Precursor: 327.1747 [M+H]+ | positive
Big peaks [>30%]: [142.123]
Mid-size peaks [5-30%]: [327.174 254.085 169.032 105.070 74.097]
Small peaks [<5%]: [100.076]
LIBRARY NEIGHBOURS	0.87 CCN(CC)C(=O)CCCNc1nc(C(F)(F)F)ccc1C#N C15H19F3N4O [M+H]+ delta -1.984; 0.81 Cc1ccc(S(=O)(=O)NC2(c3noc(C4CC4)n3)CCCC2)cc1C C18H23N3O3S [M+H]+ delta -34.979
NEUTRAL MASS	326.1664
CANDIDATE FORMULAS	C11H21F3N6O2 (-1.2 ppm), C16H26N2O3S (+3.1 ppm), C13H22N6O4 (-8.7 ppm), C21H26OS (-9.2 ppm); 37 CHNOPSFCl formulas within 10 ppm
FORMULA	C16H26N2O3S
SMILES	CCN(CC)C(=O)CCCNS(=O)(=O)c1ccc(C)cc1C
INSTRUMENT	Bruker timsTOF Pro 2
COLLISION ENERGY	20 eV
CCS	178.2
